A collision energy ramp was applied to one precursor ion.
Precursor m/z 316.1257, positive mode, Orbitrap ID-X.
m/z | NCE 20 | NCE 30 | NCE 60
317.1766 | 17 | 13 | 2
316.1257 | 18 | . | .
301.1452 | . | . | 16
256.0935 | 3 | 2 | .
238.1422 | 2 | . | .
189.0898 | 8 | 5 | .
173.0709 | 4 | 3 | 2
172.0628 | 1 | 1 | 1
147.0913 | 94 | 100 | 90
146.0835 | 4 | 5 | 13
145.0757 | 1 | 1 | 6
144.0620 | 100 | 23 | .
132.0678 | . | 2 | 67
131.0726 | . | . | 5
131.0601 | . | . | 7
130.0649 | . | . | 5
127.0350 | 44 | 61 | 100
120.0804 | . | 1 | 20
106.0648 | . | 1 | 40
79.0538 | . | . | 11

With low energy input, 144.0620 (C7H8F2N+) is the prominent product ion; with high energy input, 127.0350 (C7H5F2+) is.
adduct	[M+H]+
fragments	147.0913 C9H11N2+, 146.0835 C9H10N2+, 144.0620 C7H8F2N+, 132.0678 C8H8N2+, 127.0350 C7H5F2+, 106.0648 C7H8N+
formula	C17H15F2N3O
smiles	c1c(NC(=O)NCc2c(F)cccc2F)c2ccccc2n1C
